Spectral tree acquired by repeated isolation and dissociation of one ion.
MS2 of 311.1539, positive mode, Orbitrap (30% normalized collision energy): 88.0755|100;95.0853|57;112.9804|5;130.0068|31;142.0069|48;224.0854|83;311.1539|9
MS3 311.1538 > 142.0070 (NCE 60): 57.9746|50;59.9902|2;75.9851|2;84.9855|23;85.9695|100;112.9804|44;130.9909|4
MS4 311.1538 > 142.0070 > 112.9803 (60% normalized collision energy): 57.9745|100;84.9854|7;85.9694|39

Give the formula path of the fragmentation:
C14H23N4O2S+ -(C10H19NO)-> C4H4N3OS+ -(CH3N)-> C3HN2OS+
Adduct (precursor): [M+H]+
Top-ranked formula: C14H22N4O2S
Canonical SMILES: O=C(NCC1(N2CCOCC2)CCCCC1)c1cnsn1
